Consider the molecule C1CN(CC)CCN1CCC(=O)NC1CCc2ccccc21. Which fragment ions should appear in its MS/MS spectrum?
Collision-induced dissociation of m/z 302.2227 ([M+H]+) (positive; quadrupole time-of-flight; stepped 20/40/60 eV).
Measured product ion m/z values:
70.0657 18 "C4H8N+"
84.0813 37 "C5H10N+"
98.0843 10 "C5H10N2+"
117.0703 23 "C9H9+"
127.1236 100 "C7H15N2+"
302.2236 73 "C18H28N3O+"
